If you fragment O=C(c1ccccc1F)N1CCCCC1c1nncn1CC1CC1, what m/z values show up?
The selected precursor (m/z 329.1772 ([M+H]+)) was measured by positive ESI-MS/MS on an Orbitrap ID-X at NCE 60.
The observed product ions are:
55.054/13 [C4H7+]
84.080/3 [C5H10N+]
123.024/100 [C7H4FO+]
136.087/8 [C7H10N3+]
